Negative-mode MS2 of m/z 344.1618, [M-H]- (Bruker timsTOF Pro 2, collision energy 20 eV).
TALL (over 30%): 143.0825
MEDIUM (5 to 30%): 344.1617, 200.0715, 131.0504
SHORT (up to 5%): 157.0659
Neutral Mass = 345.1689
Precursor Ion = C18H22N3O4-
Formula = C18H23N3O4
Rdbe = 9
Smiles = C1(=O)CN(C(=O)NC(C)c2oc3ccccc3c2C)CN1CCOC
